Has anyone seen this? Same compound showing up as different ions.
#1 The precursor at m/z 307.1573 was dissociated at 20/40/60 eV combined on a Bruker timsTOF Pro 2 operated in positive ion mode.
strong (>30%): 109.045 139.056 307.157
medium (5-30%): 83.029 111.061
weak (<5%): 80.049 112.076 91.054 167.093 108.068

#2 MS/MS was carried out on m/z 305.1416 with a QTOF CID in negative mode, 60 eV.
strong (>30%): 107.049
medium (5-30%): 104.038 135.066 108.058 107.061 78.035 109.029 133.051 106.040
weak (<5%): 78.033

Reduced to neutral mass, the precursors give 306.1500 from 307.1573 as [M+H]+; 306.1489 from 305.1416 as [M-H]-.
Formula: C15H19FN4O2. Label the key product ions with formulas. from the [M+H]+ precursor, 139.056 C8H8FO+; 111.061 C7H8F+; 109.045 C7H6F+; 83.029 C5H4F+; 80.049 C5H6N+. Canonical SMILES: COc1ccc(F)cc1CN1CC(OC)C(c2c[nH]nn2)C1.
